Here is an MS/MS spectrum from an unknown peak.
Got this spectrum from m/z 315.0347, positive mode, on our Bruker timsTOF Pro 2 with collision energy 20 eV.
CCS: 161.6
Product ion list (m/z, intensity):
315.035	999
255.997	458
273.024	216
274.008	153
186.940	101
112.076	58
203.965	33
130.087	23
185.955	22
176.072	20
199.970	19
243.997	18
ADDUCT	[M+H]+
PRECURSOR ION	C12H16BrN2O3+
FRAGMENTS	273.024 C10H14BrN2O2+; 255.997 C10H11BrNO2+; 203.965 C6H7BrNO2+; 186.940 C6H4BrO2+; 112.076 C6H10NO+
NEUTRAL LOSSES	C2H2O (ketene) to 273.024
FORMULA	C12H15BrN2O3
SMILES	CC(=O)N1CC(C)(NC(=O)c2cc(C)c(Br)o2)C1
NAME	N-(1-acetyl-3-methylazetidin-3-yl)-5-bromo-4-methylfuran-2-carboxamide
